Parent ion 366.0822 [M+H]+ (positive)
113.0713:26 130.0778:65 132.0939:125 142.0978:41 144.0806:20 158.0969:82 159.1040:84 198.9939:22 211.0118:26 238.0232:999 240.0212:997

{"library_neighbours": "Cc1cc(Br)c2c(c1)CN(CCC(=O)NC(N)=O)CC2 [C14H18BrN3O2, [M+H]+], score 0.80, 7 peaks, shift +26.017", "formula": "C16H20BrN3O2", "smiles": "Cc1cc(Br)cc2c1CN(CC(=O)N1CCNC(=O)C1)CC2", "instrument": "Bruker timsTOF Pro 2", "collision_energy": "40 eV", "ccs": "184.4"}
